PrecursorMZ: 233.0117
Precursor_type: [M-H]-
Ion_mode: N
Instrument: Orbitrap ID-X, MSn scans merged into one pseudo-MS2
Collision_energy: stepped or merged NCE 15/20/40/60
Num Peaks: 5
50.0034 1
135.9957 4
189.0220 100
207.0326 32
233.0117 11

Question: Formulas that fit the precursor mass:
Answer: C5H8F2O8 (+1.1 ppm), C6H12F2O3S2 (-2.6 ppm), C11H7ClN2O2 (-2.7 ppm), C8H10O6S (-3.6 ppm); 12 CHNOPSFCl formulas within 5 ppm
Question: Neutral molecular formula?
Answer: C11H7ClN2O2
Question: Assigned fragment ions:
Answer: 189.0220 C10H6ClN2-
Question: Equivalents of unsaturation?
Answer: 9
Question: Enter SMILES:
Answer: c1nc(-c2ccccc2Cl)ncc1C(=O)O
Question: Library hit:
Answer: 2-(2-CHLOROPHENYL)PYRIMIDINE-5-CARBOXYLIC ACID
